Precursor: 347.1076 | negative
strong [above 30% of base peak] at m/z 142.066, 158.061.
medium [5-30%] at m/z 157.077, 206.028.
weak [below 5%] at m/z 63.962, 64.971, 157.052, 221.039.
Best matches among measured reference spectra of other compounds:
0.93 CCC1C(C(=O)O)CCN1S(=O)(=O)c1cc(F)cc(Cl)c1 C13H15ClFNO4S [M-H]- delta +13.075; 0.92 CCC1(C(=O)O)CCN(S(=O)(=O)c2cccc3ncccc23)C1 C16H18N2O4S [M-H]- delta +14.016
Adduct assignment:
[M-H]-
State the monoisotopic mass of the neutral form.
348.1144
Possible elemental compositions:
C11H19F3N2O7 (+1.3 ppm), C17H20N2O4S (+1.4 ppm), C14H21FN2O5S (-1.9 ppm), C18H21O5P (+6.4 ppm); 92 CHNOPSFCl formulas within 10 ppm
Suggest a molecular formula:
C17H20N2O4S
Fragment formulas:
206.028 C10H8NO2S-; 142.066 C10H8N-
double_bond_equivalents:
9
Proposed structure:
CCC1C(C(=O)O)CCN1S(=O)(=O)c1cccc2ccc(C)nc12
MS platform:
Bruker timsTOF Pro 2
Collision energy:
60 eV
Collision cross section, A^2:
180.2
